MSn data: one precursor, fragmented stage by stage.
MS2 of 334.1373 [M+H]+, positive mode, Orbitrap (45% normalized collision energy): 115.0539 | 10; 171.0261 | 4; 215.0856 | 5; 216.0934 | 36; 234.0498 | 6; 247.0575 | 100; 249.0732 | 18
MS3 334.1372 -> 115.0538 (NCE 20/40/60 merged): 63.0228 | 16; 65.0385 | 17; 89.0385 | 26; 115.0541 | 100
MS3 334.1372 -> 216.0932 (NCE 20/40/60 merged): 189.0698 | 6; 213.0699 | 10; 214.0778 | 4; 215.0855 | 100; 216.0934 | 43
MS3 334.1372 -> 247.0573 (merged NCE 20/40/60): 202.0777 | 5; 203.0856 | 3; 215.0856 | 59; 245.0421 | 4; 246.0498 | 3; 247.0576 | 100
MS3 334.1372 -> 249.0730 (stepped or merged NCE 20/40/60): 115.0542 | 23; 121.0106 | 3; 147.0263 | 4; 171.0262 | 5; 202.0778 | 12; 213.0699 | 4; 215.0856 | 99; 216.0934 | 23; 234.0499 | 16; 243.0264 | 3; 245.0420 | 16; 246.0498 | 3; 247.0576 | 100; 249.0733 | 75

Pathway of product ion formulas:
C20H20N3S+ -(C3H9N3)-> C17H11S+
C20H20N3S+ -(C3H7N3)-> C17H13S+
Question: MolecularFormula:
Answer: C20H19N3S
Question: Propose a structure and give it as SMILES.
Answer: c1ccc(Sc2cccc3ccccc23)c(CNC2=NCCN2)c1
